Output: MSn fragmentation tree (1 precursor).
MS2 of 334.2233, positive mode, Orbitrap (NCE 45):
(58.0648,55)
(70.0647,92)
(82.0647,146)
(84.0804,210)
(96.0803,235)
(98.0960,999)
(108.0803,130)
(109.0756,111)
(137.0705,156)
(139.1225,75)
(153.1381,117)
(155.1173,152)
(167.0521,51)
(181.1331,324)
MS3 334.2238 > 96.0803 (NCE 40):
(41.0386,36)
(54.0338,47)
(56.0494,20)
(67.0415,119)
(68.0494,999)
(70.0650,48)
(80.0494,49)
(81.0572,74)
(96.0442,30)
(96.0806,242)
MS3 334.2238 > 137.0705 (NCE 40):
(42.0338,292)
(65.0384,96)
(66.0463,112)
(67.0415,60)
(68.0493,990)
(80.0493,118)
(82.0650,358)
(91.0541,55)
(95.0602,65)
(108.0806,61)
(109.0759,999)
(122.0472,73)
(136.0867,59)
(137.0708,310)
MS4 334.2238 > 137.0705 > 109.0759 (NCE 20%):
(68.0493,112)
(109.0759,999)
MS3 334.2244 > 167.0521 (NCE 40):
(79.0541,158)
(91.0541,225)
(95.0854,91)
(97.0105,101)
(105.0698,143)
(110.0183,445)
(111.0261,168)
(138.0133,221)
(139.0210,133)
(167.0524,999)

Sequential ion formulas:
C17H28N5O2+ -(C11H18N4O2)-> C6H10N+
C17H28N5O2+ -(C10H19N3O)-> C7H9N2O+ -(CO)-> C6H9N2+
ADDUCT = [M+H]+
FORMULA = C17H27N5O2
SMILES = CCN1CCCC(N2CC(NC(=O)Cc3cc(C)nn3C)C2)C1=O
